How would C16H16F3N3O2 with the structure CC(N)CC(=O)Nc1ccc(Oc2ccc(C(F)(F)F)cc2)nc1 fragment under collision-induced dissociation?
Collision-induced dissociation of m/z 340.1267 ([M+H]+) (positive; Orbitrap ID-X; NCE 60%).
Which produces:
44.049   100% = C2H6N+ | 80.049   9% = C5H6N+ | 93.044   13% = C5H5N2+ | 94.052   24% = C5H6N2+ |
107.060   13% = C6H7N2+ | 111.055   49% = C5H7N2O+ | 135.055   15% = C7H7N2O+ | 255.074   35% = C12H10F3N2O+
